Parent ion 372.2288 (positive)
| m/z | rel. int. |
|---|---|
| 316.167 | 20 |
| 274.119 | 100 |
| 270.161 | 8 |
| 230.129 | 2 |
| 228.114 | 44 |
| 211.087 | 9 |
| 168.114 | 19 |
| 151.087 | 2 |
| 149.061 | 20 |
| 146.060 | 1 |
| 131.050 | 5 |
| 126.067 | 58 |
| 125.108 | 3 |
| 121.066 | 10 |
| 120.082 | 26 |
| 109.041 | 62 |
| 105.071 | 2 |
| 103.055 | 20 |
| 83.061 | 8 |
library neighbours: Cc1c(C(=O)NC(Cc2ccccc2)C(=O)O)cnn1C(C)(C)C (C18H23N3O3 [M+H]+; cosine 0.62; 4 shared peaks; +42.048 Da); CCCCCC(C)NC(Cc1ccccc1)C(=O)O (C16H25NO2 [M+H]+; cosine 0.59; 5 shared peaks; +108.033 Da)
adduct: [M+H]+
formula: C21H29N3O3
smiles: Cc1nn(C(C)C)cc1C(=O)NC(C)(C(=O)OC(C)(C)C)c1ccccc1
instrument: Bruker timsTOF Pro 2
collision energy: 40 eV
ccs: 202.9
